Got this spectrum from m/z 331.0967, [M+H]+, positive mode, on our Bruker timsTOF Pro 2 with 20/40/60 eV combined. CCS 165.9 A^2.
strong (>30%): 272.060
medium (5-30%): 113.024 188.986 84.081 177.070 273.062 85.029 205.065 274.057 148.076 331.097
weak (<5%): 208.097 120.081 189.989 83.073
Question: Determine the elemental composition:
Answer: C13H18N2O6S
Question: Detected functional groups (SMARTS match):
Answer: ester, amide, methoxy, sulfonamide, piperidine, furan
Question: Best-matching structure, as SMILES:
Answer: COC(=O)c1ccc(S(=O)(=O)N2CCCCC2C(=O)NC)o1
Question: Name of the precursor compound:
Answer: methyl 5-{[2-(methylcarbamoyl)piperidin-1-yl]sulfonyl}furan-2-carboxylate
